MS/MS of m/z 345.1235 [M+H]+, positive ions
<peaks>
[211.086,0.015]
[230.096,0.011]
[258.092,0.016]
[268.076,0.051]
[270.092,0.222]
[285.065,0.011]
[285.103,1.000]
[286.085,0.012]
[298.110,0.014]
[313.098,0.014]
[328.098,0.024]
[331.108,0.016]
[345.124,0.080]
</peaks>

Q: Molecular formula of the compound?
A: C21H16N2O3
Q: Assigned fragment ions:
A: 285.103 C19H13N2O+; 270.092 C19H12NO+; 268.076 C19H10NO+
Q: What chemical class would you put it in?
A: Benzopyrans / 1-benzopyrans
Q: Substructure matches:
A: ester; methoxy; aniline nitrogen; benzene ring
Q: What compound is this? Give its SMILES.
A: COC(=O)c1ccccc1-c1c2ccc(=N)cc-2oc2cc(N)ccc12
Q: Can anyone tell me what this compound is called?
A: Rhodamine 123 free base
Q: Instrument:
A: Orbitrap ID-X
Q: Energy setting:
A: NCE 75
